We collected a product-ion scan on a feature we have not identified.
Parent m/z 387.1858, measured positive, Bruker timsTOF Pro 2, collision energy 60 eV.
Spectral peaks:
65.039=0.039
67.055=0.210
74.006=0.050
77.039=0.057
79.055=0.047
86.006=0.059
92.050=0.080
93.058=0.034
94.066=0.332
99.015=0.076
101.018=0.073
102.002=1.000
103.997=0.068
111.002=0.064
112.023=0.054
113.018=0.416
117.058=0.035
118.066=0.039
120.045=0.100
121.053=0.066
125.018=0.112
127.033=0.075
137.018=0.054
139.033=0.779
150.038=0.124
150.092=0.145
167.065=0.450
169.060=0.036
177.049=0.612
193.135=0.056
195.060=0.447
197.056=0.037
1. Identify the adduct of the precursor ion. [M+H]+
2. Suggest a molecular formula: C20H26N4O2S
3. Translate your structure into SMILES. COc1ccccc1N1CCN(C(=O)C2CCN(c3nccs3)CC2)CC1
4. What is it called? 1-(2-methoxyphenyl)-4-[1-(1,3-thiazol-2-yl)piperidine-4-carbonyl]piperazine
